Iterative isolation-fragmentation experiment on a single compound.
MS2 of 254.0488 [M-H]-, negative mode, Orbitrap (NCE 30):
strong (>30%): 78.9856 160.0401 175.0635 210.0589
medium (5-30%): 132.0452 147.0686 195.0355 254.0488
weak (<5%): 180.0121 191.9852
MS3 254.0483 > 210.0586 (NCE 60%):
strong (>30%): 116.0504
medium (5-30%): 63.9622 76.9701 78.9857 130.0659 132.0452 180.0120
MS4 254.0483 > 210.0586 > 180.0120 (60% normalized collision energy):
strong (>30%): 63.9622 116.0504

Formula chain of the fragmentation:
C11H12NO4S- -(CO2)-> C10H12NO2S- -(C2H6)-> C8H6NO2S-
Molecular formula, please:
C11H13NO4S
SMILES:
CC1Cc2cc(C(=O)O)ccc2N1S(C)(=O)=O
